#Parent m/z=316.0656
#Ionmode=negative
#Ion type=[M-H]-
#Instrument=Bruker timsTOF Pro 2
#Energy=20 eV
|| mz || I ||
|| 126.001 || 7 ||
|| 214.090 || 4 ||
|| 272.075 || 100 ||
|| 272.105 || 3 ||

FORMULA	C16H15NO4S
FRAGMENTS	272.075 C15H14NO2S-, 126.001 C5H4NOS-
SMILES	CC(NC(=O)c1ccc(C(=O)O)s1)C1COc2ccccc21
NAME	5-{[1-(2,3-dihydro-1-benzofuran-3-yl)ethyl]carbamoyl}thiophene-2-carboxylic acid
